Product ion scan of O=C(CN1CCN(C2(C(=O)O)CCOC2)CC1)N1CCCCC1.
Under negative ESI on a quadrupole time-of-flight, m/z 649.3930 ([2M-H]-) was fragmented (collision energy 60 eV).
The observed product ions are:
peaks = [
    (82.0647, 39),
    (96.0460, 25),
    (165.1026, 78),
    (250.1922, 225),
    (324.1935, 999)
]
